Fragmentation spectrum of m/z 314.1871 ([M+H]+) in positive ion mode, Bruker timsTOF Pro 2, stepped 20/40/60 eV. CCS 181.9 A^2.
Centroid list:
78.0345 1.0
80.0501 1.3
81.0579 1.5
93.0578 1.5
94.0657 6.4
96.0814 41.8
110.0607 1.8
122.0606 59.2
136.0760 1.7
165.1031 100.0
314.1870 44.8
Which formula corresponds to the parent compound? C18H23N3O2
In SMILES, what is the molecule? CCc1ccc(NC(=O)CN2CCC(c3ncco3)CC2)cc1
